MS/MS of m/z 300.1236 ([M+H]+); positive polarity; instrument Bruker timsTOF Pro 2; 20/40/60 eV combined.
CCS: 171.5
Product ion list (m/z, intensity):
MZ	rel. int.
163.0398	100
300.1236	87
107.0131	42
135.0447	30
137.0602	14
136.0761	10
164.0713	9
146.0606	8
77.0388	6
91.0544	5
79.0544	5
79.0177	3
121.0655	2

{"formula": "C17H17NO4", "smiles": "CCc1cc(O)ccc1NC(=O)c1ccc2c(c1)OCCO2"}
